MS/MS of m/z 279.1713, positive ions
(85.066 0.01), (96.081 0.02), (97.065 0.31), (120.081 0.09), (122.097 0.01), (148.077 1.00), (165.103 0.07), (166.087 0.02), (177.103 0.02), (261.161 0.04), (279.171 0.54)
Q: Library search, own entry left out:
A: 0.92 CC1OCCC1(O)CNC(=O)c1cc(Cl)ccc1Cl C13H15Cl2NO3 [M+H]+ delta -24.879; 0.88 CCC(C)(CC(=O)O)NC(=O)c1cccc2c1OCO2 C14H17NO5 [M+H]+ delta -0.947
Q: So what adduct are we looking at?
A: [M+H]+
Q: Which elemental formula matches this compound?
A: C15H22N2O3
Q: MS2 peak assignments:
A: 261.161 C15H21N2O2+; 165.103 C9H13N2O+; 148.077 C9H10NO+; 120.081 C8H10N+; 97.065 C6H9O+
Q: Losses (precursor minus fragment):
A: H2O (water) to 261.161
Q: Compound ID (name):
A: 3-(dimethylamino)-N-[(3-hydroxy-2-methyloxolan-3-yl)methyl]benzamide
Q: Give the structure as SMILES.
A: CC1OCCC1(O)CNC(=O)c1cccc(N(C)C)c1
Q: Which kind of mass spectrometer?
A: Bruker timsTOF Pro 2
Q: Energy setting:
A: 20 eV
